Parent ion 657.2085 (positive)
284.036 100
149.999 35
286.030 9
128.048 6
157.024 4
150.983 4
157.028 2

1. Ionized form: [2M+Na]+
2. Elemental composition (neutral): C17H19NO3S
3. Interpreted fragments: 284.036 C13H11NNaO3S+; 149.999 C5H5NNaOS+; 128.048 C7H7NNa+
4. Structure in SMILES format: CC(C)(C)OC(=O)C(NC(=O)c1cccs1)c1ccccc1
5. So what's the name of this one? tert-butyl (2S)-2-phenyl-2-[(thiophen-2-yl)formamido]acetate
6. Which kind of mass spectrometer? Bruker timsTOF Pro 2
7. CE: 60 eV
8. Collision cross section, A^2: 258.5
